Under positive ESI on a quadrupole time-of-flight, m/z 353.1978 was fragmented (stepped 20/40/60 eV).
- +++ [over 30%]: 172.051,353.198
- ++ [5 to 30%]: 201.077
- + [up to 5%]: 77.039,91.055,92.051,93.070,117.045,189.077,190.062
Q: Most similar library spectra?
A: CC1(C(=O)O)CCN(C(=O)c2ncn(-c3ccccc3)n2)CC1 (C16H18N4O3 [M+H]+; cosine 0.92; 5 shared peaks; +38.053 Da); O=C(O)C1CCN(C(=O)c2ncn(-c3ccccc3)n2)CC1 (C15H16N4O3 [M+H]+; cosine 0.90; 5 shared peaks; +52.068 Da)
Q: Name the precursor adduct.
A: [M+H]+
Q: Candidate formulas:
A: C20H24N4O2 (+1.7 ppm), C15H30FN2O4P (-6.2 ppm), C12H25FN6O5 (+9.9 ppm); 42 CHNOPSFCl formulas within 10 ppm
Q: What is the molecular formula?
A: C20H24N4O2
Q: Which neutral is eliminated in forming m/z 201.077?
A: C10H16O
Q: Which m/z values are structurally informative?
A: 77.039 = phenyl
Q: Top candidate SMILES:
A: O=C(c1ncn(-c2ccccc2)n1)N1CC2(CCOCC2)C2CCCC21
